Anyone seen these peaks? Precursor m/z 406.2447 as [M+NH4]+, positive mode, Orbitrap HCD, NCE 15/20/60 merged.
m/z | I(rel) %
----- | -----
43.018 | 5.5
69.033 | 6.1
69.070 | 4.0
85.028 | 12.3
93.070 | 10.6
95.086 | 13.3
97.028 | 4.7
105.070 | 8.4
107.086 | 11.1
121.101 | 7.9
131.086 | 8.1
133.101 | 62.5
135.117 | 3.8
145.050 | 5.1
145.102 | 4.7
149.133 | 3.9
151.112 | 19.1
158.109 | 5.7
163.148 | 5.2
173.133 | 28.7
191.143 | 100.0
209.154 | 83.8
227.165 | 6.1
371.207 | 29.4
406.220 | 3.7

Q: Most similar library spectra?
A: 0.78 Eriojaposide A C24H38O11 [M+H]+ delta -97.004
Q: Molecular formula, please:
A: C19H32O8
Q: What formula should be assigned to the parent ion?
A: C19H36NO8+
Q: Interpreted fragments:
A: 371.207 C19H31O7+, 209.154 C13H21O2+, 191.143 C13H19O+, 173.133 C13H17+, 151.112 C10H15O+, 133.101 C10H13+, 95.086 C7H11+, 85.028 C4H5O2+
Q: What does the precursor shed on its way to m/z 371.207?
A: H5NO
Q: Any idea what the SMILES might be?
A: CC(=O)CCC1=C(C)C(OC2OC(CO)C(O)C(O)C2O)C(O)CC1(C)C
